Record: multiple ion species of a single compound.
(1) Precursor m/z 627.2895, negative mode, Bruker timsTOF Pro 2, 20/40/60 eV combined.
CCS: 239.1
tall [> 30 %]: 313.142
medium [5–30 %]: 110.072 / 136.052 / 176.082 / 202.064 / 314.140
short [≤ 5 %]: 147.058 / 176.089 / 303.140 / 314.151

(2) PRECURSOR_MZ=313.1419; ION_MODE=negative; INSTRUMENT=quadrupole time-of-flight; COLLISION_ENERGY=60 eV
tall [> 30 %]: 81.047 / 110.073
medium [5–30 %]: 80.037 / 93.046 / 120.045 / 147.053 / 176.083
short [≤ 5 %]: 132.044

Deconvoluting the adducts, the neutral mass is 314.1484 from 627.2895 as [2M-H]-; 314.1492 from 313.1419 as [M-H]-.
From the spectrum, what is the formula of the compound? C15H18N6O2
Annotate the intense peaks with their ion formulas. from the [2M-H]- precursor, 313.142 C15H17N6O2-; 202.064 C10H8N3O2-; 176.082 C9H10N3O-; 136.052 C6H6N3O-; 110.072 C5H8N3-
Assigned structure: Cc1nc2cc(=O)[nH]n2c(C)c1CC(=O)NCCc1ncc[nH]1
